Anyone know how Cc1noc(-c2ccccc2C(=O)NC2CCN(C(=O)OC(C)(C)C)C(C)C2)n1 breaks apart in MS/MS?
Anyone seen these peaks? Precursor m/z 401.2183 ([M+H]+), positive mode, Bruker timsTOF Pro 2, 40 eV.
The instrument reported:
187.052/100;79.061/23;130.146/23;271.227/23;
272.153/21;133.069/7;236.083/2
CCS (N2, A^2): 282.5
